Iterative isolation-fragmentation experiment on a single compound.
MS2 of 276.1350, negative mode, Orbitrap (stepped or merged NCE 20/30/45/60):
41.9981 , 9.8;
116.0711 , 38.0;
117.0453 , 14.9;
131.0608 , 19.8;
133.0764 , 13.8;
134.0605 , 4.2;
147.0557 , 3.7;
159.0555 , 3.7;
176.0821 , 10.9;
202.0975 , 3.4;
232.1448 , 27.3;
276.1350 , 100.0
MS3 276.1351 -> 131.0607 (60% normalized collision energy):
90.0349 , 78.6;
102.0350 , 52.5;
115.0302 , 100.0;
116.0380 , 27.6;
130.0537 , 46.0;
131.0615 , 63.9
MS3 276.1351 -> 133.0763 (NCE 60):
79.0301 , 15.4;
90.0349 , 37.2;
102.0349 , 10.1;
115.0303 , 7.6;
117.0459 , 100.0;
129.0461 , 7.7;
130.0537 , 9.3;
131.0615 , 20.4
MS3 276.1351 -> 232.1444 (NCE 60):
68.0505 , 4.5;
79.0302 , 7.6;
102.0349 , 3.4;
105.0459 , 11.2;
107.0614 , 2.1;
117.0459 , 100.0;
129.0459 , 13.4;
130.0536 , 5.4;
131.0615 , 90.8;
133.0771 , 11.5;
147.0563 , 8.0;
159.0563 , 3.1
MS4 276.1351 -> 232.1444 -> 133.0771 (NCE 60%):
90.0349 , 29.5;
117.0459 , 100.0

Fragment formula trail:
C14H18N3O3- -(C6H11NO3)-> C8H7N2-
C14H18N3O3- -(C6H9NO3)-> C8H9N2-
C14H18N3O3- -(CO2)-> C13H18N3O- -(C5H9NO)-> C8H9N2-
Ion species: [M-H]-. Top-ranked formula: C14H19N3O3. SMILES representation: OC(=O)CCCCNC(=O)C1CCc2ncncc2C1.
